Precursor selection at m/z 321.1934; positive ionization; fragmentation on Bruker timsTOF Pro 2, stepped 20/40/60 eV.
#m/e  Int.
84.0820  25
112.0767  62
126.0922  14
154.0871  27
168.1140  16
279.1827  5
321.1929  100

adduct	[M+H]+
neutral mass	320.1848
candidate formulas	C16H24N4O3 (+4.0 ppm), C16H24F4N2 (-4.5 ppm), C13H25F5N2O (-8.1 ppm); 20 CHNOPSFCl formulas within 10 ppm
formula	C16H24N4O3
fragments	154.0871 C8H12NO2+, 112.0767 C6H10NO+, 84.0820 C5H10N+
groups	amide, piperidine
smiles	CC(=O)N1CCCC(C(=O)N2CCC(c3nc(C)no3)CC2)C1
